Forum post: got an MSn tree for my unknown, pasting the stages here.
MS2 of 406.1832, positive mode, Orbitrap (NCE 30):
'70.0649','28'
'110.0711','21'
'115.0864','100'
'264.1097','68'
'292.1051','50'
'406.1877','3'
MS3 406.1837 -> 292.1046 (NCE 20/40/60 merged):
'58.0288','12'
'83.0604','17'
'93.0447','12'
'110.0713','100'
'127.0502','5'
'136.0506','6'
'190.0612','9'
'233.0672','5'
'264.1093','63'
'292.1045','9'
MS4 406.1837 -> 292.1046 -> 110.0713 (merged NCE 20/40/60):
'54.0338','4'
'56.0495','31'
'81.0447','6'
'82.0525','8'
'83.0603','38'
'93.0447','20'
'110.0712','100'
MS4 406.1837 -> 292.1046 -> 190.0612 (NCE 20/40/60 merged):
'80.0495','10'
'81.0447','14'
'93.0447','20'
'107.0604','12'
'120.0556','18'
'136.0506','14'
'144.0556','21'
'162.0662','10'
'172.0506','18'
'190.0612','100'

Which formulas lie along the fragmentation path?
C17H24N7O5+ -(C5H10N2O)-> C12H14N5O4+ -(C7H6N2O4)-> C5H8N3+
C17H24N7O5+ -(C5H10N2O)-> C12H14N5O4+ -(C3H6N2O2)-> C9H8N3O2+
What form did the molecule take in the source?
[M+H]+
Molecular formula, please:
C17H23N7O5
Chemotaxonomic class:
Amino acids, peptides, and analogues
Give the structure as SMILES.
CN1C(=O)CC(C(=O)NC(Cc2cnc[nH]2)C(=O)N2CCCC2C(N)=O)NC1=O
What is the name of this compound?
Taltirelin
